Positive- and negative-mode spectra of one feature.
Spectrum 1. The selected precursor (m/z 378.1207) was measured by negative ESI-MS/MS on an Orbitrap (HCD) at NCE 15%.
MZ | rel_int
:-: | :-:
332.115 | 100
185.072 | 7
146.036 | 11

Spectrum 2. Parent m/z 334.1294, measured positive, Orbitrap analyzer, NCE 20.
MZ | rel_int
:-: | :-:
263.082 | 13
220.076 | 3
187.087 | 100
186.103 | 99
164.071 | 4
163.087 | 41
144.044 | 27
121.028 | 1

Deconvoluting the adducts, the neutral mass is 333.1225 from 378.1207 as [M+HCOO]-, 333.1221 from 334.1294 as [M+H]+.
Best-fit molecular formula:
C18H15N5O2
Peak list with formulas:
from the [M+H]+ precursor, 187.087 C11H11N2O+; 144.044 C9H6NO+
Identify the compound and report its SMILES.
n1nc2ccccc2c(=O)n1CCNC(=O)c1c[nH]c2ccccc12
